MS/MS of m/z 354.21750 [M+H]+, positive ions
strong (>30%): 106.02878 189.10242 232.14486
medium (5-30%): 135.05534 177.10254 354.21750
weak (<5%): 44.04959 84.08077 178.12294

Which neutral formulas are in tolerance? C21H27N3O2 (-0.3 ppm), C14H27N9S (-2.2 ppm), C16H27F4N3O (+3.4 ppm), C18H28FN3O3 (-3.5 ppm), C19H32NO3P (-5.0 ppm); 14 CHNOPSFCl formulas within 5 ppm. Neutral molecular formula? C21H27N3O2. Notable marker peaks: 84.08077 = tetrahydropyridinium (piperidine type). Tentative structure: Cc1ccc(C)c(OCCNC2CCN(C(=O)c3ccncc3)CC2)c1. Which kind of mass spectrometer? Orbitrap ID-X. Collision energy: 30% (normalized).
